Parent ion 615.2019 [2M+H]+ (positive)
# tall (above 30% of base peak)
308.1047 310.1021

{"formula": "C16H18ClNO3", "fragments": "308.1047 C16H19ClNO3+", "instrument": "Bruker timsTOF Pro 2", "collision_energy": "20 eV"}
